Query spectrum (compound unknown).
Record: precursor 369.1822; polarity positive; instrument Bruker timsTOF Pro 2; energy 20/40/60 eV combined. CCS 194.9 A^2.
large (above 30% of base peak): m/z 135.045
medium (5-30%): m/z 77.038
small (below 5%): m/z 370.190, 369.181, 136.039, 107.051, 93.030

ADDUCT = [M+H-H2O]+
NEUTRAL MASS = 386.1842
PRECURSOR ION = C21H25N2O4+
FRAGMENTS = 135.045 C8H7O2+, 107.051 C7H7O+, 77.038 C6H5+
DIAGNOSTIC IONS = 107.051 = hydroxybenzyl, 77.038 = phenyl
FORMULA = C21H26N2O5
RDBE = 10
GROUPS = amide; methoxy; benzene ring; piperidine; furan
SMILES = C(=O)(NCc1ccc(OC)c(OCC)c1)C1CCCCN1C(=O)c1ccco1
